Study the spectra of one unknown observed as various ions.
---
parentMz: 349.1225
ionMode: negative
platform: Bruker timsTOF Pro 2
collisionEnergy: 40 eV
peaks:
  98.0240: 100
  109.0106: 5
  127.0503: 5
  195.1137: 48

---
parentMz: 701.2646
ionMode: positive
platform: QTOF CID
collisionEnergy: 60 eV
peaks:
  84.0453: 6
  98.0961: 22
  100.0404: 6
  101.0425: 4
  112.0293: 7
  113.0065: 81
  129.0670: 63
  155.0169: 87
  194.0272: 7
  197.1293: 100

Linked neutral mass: 350.1298 from 349.1225 as [M-H]-; 350.1287 from 701.2646 as [2M+H]+
- What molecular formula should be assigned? C17H22N2O4S
- Annotate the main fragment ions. from the [2M+H]+ precursor, 197.1293 C10H17N2O2+; 194.0272 C9H8NO2S+; 155.0169 C7H7O2S+; 129.0670 C5H9N2O2+; 98.0961 C6H12N+
- Compound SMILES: O=C(O)CC(NC(=O)C1CC(=O)N(C2CCCC2)C1)c1cccs1
